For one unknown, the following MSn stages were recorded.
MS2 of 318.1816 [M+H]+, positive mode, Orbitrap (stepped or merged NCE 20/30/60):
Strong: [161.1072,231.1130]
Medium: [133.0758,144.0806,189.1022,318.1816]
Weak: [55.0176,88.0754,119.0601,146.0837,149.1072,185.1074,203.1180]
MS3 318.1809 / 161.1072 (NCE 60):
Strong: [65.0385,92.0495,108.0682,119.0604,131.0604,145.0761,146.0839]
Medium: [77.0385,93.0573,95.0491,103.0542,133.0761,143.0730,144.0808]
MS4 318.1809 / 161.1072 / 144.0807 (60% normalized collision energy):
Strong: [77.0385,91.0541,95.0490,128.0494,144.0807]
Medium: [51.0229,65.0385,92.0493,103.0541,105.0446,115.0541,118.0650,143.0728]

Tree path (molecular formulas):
C17H24N3O3+, minus C7H11NO3 gives C10H13N2+, minus H3N gives C10H10N+
Q: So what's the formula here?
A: C17H23N3O3
Q: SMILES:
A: CC1(C)Nc2ccccc2N(CCC(=O)N2CCOCC2)C1=O
Q: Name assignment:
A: 3,3-dimethyl-1-[3-(4-morpholinyl)-3-oxopropyl]-3,4-dihydro-2(1H)-quinoxalinone
